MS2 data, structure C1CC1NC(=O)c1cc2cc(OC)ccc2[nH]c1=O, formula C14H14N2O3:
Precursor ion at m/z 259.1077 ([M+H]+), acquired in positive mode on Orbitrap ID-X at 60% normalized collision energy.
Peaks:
intense (over 30%): 146.0597, 119.0488 | moderate (5 to 30%): 158.0597, 131.0362, 91.0539, 174.0548, 161.0468
